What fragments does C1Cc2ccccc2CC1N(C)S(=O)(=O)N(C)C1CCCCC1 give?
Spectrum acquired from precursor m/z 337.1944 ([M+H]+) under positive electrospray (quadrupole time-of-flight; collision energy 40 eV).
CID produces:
tall:
131.0861 [C10H11+]
medium:
91.0549 [C7H7+],129.0705 [C10H9+]
short:
116.0625 [C9H8+]
